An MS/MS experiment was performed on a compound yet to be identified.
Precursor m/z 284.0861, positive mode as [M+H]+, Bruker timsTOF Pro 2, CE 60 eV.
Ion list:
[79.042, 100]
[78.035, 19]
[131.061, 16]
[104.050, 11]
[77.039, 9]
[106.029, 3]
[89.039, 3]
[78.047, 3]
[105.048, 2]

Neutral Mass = 283.0779
Precursor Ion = C15H14N3OS+
Fragments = 131.061 C8H7N2+, 79.042 C5H5N+, 78.035 C5H4N+, 77.039 C6H5+
Diagnostic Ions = 77.039 = phenyl
Formula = C15H13N3OS
Rdbe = 11
Groups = thioether; benzene ring; pyridine
Smiles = c1(CSC)cccc(-c2noc(-c3ccncc3)n2)c1
Name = 4-(3-{3-[(methylsulfanyl)methyl]phenyl}-1,2,4-oxadiazol-5-yl)pyridine
